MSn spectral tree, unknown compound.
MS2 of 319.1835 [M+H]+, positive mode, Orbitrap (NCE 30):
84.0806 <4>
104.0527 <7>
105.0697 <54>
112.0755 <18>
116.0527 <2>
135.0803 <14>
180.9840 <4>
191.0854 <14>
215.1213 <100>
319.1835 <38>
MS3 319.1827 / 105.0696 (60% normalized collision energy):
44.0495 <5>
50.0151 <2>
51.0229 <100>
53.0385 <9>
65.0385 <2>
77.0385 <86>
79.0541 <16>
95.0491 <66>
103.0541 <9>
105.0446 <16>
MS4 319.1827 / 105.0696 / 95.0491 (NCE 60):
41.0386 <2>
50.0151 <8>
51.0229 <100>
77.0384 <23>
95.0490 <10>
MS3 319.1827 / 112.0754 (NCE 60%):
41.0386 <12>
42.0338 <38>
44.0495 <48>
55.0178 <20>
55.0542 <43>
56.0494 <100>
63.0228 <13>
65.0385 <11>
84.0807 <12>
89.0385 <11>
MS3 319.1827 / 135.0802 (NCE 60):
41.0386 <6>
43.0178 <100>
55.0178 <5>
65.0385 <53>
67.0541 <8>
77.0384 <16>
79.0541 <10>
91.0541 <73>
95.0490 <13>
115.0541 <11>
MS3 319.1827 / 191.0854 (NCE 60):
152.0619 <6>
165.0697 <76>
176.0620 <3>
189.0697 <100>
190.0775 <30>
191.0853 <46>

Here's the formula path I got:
C18H27N2OS+, minus C10H18N2OS gives C8H9+
C18H27N2OS+, minus C12H17NS gives C6H10NO+
C18H27N2OS+, minus C9H16N2S gives C9H11O+
formula	C18H26N2OS
name	4-[1-(1-phenylethyl)piperidine-3-carbonyl]thiomorpholine
smiles	CC(c1ccccc1)N1CCCC(C(=O)N2CCSCC2)C1
